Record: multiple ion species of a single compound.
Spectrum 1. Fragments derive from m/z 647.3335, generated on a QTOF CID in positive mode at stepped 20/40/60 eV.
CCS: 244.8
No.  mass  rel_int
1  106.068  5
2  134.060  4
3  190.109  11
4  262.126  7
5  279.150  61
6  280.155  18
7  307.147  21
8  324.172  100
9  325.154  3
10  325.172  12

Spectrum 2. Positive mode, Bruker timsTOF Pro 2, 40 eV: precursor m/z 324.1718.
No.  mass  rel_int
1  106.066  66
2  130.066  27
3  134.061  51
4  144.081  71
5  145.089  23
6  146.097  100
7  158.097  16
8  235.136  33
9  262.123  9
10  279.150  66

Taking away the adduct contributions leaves 323.1631 from 647.3335 as [2M+H]+; 323.1645 from 324.1718 as [M+H]+.
{"formula": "C19H21N3O2", "fragments": "from the [M+H]+ precursor, 279.150 C18H19N2O+; 146.097 C10H12N+; 144.081 C10H10N+; 134.061 C8H8NO+; 106.066 C7H8N+", "smiles": "CC1CC(C(N)=O)c2ccccc2N1Cc1ccc(C(N)=O)cc1"}
